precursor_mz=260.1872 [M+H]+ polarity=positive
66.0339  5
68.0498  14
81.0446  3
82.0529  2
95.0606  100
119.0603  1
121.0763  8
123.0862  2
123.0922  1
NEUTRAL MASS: 259.1797
CANDIDATE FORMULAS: C14H21N5 (+0.9 ppm), C11H22FN5O (-3.5 ppm), C13H25NO4 (+6.0 ppm), C13H26ClN3 (-6.2 ppm)
FORMULA: C14H21N5
SMILES: Cc1n[nH]cc1CN(C)CC1CCc2nccn2C1
INSTRUMENT: Bruker timsTOF Pro 2
COLLISION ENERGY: 60 eV
CCS: 156.7
